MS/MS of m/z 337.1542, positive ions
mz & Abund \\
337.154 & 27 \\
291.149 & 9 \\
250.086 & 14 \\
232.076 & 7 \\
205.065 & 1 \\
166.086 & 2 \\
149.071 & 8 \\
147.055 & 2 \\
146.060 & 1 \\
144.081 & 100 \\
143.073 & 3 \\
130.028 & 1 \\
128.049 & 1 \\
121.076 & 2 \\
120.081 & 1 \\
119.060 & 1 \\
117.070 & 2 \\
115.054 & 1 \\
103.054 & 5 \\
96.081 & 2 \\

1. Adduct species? [M+H]+
2. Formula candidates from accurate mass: C12H24N4O5S (+0.5 ppm), C16H24F3O2P (+1.0 ppm), C15H21ClN6O (+1.1 ppm), C20H20N2O3 (-1.4 ppm), C20H23ClF2 (+3.8 ppm); 26 CHNOPSFCl formulas within 5 ppm
3. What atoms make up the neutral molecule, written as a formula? C20H20N2O3
4. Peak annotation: 291.149 C19H19N2O+, 144.081 C10H10N+, 103.054 C8H7+
5. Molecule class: Organic acids and derivatives > Carboxylic acids and derivatives > Amino acids, peptides, and analogues
6. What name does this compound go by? EiM08-12773
7. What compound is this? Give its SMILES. Cc1cc2ccccc2n1CC(=O)NC(Cc1ccccc1)C(=O)O
8. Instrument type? Orbitrap ID-X
9. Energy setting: stepped or merged NCE 20/30/60
